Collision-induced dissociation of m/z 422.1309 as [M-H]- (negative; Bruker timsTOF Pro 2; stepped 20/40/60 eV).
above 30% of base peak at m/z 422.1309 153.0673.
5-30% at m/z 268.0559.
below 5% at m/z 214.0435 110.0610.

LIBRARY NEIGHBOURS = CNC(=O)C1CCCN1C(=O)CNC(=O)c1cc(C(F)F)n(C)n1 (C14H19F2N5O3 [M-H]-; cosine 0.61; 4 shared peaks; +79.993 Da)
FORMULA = C21H21N5O3S
SMILES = O=C(CCN1C(=O)NC2(CCCC2)C1=O)Nc1ccc(-c2cn3ccsc3n2)cc1
